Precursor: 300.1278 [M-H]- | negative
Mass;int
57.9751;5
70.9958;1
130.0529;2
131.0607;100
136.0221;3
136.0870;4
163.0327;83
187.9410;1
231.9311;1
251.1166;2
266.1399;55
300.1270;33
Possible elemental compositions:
C17H20ClN3 (+1.7 ppm), C12H25F2NOS2 (+1.7 ppm), C15H19N5S (-3.5 ppm), C15H16FN5O (+3.9 ppm), C16H25Cl2N (-4.4 ppm); 15 CHNOPSFCl formulas within 5 ppm
Give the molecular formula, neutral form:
C15H19N5S
Best-matching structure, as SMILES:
Cc1ccc(NC(=S)NN(C)c2nc(C)cnc2C)cc1
Instrument:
Orbitrap ID-X
Energy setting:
NCE 20/30/60 merged
